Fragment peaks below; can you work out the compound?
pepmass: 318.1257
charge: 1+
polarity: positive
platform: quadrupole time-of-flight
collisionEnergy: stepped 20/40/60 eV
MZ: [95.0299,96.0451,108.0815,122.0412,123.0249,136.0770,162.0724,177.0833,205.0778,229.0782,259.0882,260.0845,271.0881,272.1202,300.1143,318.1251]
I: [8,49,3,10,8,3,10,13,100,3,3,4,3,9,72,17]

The [M+H]+ assignment implies a neutral mass of 318.1257 - 1.0073 = 317.1184 Da.
51 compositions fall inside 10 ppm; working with C16H16FN3O3 (+2.7 ppm; RDBE 10).
How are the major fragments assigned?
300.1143 C16H15FN3O2+, loss of water (H2O)
272.1202 C15H15FN3O+, loss of CH2O2
260.0845 C13H11FN3O2+, loss of C3H6O
205.0778 C11H10FN2O+, loss of C5H7NO2
177.0833 C10H10FN2+, loss of C6H7NO3
95.0299 C6H4F+, loss of C10H13N3O3
Parts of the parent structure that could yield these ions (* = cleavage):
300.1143 *C(C=C)C(=O)N1CC(C)(c2nnc(-c3cccc(F)c3)o2)C1
260.0845 *C(=O)N1CC(C)(c2nnc(-c3cccc(F)c3)o2)C1
95.0299 *c1cccc(F)c1
The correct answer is 1-{3-[5-(3-fluorophenyl)-1,3,4-oxadiazol-2-yl]-3-methylazetidin-1-yl}-2-hydroxybut-3-en-1-one, C16H16FN3O3, SMILES C=CC(O)C(=O)N1CC(C)(c2nnc(-c3cccc(F)c3)o2)C1.
